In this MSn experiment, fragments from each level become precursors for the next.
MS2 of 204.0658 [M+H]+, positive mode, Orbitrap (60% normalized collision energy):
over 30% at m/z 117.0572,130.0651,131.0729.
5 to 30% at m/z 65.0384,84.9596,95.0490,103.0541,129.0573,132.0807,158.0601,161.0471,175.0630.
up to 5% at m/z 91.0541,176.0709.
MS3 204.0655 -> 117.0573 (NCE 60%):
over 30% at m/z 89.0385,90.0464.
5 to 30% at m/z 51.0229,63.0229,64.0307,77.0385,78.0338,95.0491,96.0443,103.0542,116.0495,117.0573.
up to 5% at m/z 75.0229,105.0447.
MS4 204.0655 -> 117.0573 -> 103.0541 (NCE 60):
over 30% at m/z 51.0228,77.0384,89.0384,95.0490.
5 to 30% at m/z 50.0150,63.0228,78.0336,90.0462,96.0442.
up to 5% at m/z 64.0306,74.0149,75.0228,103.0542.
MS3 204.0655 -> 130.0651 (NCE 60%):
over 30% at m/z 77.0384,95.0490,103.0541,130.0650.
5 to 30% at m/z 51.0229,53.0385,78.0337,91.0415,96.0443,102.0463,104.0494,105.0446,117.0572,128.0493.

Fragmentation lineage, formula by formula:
C11H10NO3+ -(C3H3O3)-> C8H7N+ -(N)-> C8H7+
C11H10NO3+ -(C2H2O3)-> C9H8N+
Which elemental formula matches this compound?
C11H9NO3
Annotation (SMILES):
O=C(O)c1ccc(-c2ccco2)nc1C
